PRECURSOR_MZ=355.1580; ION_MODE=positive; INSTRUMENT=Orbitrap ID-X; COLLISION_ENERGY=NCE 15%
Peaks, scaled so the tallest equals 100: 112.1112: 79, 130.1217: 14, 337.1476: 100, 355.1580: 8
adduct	[M+H]+
candidate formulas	C18H24ClFN2O2 (-0.9 ppm), C16H20F2N4O3 (+1.1 ppm), C15H27FO6S (-1.5 ppm), C13H25Cl2FN6 (+1.5 ppm), C13H27ClN4O3S (+4.2 ppm); 33 CHNOPSFCl formulas within 5 ppm
formula	C18H24ClFN2O2
precursor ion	C18H25ClFN2O2+
fragments	337.1476 C18H23ClFN2O+
neutral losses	H2O (water) to 337.1476
smiles	CN(CC1(O)CCCC1)C(=O)NC1CC(c2ccc(F)c(Cl)c2)C1
